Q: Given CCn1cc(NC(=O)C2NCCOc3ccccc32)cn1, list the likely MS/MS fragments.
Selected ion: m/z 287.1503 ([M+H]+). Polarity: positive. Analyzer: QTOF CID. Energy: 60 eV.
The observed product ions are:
<peaks>
[77.0397,352] = C6H5+
[91.0554,360] = C7H7+
[103.0553,395] = C8H7+
[120.0453,211] = C7H6NO+
[121.0660,207] = C8H9O+
[131.0501,390] = C9H7O+
[133.0534,149] = C6H5N4+
[148.0766,999] = C9H10NO+
</peaks>
Ion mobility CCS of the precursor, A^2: 163.7
